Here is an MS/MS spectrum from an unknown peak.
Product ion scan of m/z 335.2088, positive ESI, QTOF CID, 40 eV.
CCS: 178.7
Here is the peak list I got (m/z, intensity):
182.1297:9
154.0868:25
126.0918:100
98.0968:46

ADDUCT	[M+H]+
FORMULA	C17H26N4O3
SMILES	C1CCCC(=O)N(CC(=O)N2CCCC(c3noc(CC)n3)C2)C1
NAME	1-{2-[3-(5-ethyl-1,2,4-oxadiazol-3-yl)piperidin-1-yl]-2-oxoethyl}azepan-2-one
